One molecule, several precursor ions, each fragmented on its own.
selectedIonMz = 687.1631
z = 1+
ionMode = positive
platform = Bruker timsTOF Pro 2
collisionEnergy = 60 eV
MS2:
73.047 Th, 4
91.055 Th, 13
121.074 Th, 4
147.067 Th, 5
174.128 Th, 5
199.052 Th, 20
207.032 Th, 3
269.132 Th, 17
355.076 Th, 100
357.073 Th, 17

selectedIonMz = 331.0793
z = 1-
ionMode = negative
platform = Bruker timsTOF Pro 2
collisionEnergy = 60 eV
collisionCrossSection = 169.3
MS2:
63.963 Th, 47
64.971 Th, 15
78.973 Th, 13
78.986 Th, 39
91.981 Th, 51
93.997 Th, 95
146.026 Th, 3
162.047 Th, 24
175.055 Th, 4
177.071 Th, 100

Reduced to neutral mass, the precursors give 332.0869 from 687.1631 as [2M+Na]+; 332.0866 from 331.0793 as [M-H]-.
Give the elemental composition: C13H20N2O4S2. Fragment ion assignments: from the [M-H]- precursor, 177.071 C6H13N2O2S-, 93.997 CH4NO2S-, 91.981 CH2NO2S-, 78.986 CH3O2S-, 63.963 O2S-. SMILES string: c1ccccc1CS(=O)(=O)N1CCCC(NS(C)(=O)=O)C1.
